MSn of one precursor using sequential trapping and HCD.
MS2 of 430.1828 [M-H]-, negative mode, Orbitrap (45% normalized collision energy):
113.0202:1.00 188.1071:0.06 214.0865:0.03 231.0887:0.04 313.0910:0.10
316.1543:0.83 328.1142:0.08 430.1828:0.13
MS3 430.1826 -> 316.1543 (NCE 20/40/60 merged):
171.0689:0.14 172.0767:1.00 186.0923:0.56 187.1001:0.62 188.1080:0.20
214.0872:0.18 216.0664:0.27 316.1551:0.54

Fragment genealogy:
C24H26F2NO4- -(C6H4F2)-> C18H22NO4-
Based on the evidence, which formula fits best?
C24H27F2NO4
Predicted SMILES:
C1(=O)CC(C)(C)CC2=C1C(c1ccc(F)c(F)c1)C(C(=O)OCC1CCCO1)=C(C)N2
